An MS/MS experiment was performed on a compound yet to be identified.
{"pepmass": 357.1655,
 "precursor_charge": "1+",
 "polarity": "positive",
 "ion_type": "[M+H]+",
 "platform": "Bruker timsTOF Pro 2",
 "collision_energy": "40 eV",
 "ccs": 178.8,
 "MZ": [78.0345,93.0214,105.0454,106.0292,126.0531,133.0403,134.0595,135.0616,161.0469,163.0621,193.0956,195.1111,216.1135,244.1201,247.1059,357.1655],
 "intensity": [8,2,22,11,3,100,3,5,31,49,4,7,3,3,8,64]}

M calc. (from [M+H]+): 357.1655 - 1.0073 = 356.1582 Da
Of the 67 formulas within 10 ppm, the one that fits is C15H19F3N6O (+2.8 ppm, RDBE 8).
Sub-formulas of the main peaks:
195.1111 C8H14F3N2+, loss of C7H6N4O
193.0956 C8H12F3N2+, loss of C7H8N4O
163.0621 C7H7N4O+, loss of C8H13F3N2
161.0469 C7H5N4O+, loss of C8H15F3N2
134.0595 C8H8NO+, loss of C7H12F3N5
The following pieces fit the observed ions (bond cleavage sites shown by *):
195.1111 *N1CCN(CC(F)(F)F)CC(C)C1
193.0956 *N1CCN(CC(F)(F)F)CC(C)C1
163.0621 *C(=O)c1cnc2c(c1)nnn2C
161.0469 *C(=O)c1cnc2c(c1)nnn2C
Conclusion: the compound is CC1CN(CC(F)(F)F)CCN(C(=O)c2cnc3c(c2)nnn3C)C1, formula C15H19F3N6O.
